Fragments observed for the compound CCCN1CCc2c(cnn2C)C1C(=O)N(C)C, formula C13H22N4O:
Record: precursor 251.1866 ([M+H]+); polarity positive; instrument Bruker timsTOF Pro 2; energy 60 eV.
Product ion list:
72.0813	35
80.0502	83
82.0660	112
83.0611	32
92.0499	30
93.0584	41
94.0654	30
95.0610	50
107.0611	77
109.0765	999
119.0607	51
121.0641	81
121.0767	81
122.0718	59
134.0723	31
136.0874	874
152.1184	156
178.1340	106
